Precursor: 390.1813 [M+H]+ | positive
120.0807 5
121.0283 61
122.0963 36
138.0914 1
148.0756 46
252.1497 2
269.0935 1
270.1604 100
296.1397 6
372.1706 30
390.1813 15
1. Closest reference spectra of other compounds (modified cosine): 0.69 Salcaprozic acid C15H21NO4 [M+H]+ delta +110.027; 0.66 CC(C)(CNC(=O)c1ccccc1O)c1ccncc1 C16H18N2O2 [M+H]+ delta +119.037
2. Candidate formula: C23H23N3O3
3. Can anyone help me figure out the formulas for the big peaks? 270.1604 C16H20N3O+; 148.0756 C9H10NO+; 121.0283 C7H5O2+
4. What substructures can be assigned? amide; phenol; aniline nitrogen; benzene ring
5. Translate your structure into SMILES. Cc1ccc(NC(=O)c2cccc(N(C)C)c2)cc1NC(=O)c1ccc(O)cc1
6. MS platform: Orbitrap ID-X
7. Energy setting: NCE 30%
